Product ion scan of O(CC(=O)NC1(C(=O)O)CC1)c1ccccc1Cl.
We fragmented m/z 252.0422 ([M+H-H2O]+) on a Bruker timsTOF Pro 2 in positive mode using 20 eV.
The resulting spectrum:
strong (>30%): 97.053 [C5H7NO+] 224.048 [C11H11ClNO2+]
medium (5-30%): 96.045 [C5H6NO+] 141.010 [C7H6ClO+] 160.076 [C10H10NO+] 161.084 [C10H11NO+] 206.038 [C11H9ClNO+]
weak (<5%): 132.081 179.028 188.072 [C11H10NO2+] 189.079 [C11H11NO2+] 196.054 [C10H11ClNO+] 252.042 [C12H11ClNO3+]
Ion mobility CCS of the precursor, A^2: 150.9
